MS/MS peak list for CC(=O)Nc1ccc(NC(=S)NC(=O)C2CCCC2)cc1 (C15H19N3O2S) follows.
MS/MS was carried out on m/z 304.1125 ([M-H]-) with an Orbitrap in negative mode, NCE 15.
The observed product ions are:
+++ (above 30% of base peak):
191.028, 270.124, 304.112
++ (5-30%):
245.129, 57.975
+ (below 5%):
174.066, 112.076
